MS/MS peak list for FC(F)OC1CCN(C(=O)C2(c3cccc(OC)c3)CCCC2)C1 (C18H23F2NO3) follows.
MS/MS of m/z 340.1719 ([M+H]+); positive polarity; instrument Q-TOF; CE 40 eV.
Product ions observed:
91.0545:4 121.0650:100 175.1121:53
